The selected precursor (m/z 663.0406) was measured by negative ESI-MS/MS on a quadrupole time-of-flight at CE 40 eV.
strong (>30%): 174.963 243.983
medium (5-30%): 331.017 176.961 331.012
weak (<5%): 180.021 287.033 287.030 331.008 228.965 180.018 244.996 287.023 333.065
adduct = [2M-H]-
formula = C12H13ClN2O5S
smiles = CC1C(=O)N(C)CN1S(=O)(=O)c1ccc(C(=O)O)cc1Cl
